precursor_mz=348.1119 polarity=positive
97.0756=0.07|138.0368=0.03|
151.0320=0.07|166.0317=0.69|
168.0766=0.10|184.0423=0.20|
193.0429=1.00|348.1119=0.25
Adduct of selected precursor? [M+H]+
Candidate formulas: C15H17N5O3S (-1.7 ppm), C17H18ClN3O3 (+2.7 ppm), C11H20ClF2N3O5 (-3.8 ppm); 37 CHNOPSFCl formulas within 5 ppm
Q: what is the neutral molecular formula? C15H17N5O3S
Formula, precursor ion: C15H18N5O3S+
2D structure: Cc1sc2nc(CN3CCN4C(=O)NC(=O)C4C3)[nH]c(=O)c2c1C
MS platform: Orbitrap ID-X
Collision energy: NCE 20/30/60 merged
